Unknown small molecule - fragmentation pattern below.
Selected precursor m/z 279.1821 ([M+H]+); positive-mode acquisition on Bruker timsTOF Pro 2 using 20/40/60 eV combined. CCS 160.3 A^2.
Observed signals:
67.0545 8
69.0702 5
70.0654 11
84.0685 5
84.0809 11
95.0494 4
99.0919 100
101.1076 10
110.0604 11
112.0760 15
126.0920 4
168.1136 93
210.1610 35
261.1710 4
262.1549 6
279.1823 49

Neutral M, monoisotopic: 278.1743. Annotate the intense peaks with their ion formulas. 210.1610 C11H20N3O+; 168.1136 C8H14N3O+; 112.0760 C6H10NO+; 99.0919 C5H11N2+; 84.0809 C5H10N+. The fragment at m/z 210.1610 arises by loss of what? C3H3NO. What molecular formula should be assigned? C14H22N4O2. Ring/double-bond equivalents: 6. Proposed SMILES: NC1CCCC1C(=O)N1CCN(Cc2ccon2)CC1.
